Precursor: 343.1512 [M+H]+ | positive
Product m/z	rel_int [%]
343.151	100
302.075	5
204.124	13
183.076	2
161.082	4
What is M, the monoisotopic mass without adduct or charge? 342.1440. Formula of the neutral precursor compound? C16H18N6O3. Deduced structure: O=C(CN1C(=O)CCC1=O)N1CCN(c2ncnc3[nH]ccc23)CC1. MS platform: Orbitrap ID-X. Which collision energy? NCE 20.
